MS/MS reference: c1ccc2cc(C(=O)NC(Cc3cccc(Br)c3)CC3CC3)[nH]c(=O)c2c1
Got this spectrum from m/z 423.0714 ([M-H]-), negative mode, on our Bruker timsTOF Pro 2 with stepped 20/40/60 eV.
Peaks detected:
- Abundant, over 30%: 423.072 [C22H20BrN2O2-] 144.046 [C9H6NO-] 187.051 [C10H7N2O2-]
- Less abundant, 5 to 30%: 78.919 [Br-]
- Low abundance, up to 5%: 253.100 [C15H13N2O2-]
Ion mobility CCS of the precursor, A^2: 202.4
